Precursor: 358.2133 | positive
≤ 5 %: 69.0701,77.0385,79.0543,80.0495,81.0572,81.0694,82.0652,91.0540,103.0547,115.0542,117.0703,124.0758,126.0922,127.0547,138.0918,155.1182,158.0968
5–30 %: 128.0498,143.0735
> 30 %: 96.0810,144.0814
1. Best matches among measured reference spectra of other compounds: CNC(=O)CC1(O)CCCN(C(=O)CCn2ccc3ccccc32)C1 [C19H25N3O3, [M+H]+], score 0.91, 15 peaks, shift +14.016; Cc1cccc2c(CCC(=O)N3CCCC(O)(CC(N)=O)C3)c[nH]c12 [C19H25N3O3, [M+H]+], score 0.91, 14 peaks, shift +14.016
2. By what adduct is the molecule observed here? [M+H]+
3. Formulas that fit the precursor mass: C20H27N3O3 (+2.2 ppm), C14H29F2N3O5 (-4.2 ppm), C20H27F4N (-5.4 ppm), C10H31N9OS2 (-9.2 ppm); 41 CHNOPSFCl formulas within 10 ppm
4. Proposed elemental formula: C20H27N3O3
5. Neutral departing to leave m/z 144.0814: C10H18N2O3
6. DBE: 9
7. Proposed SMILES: CNC(=O)CC1(O)CCCN(C(=O)CCc2cn(C)c3ccccc23)C1
8. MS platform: Bruker timsTOF Pro 2
9. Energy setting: 60 eV
10. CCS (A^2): 174.5
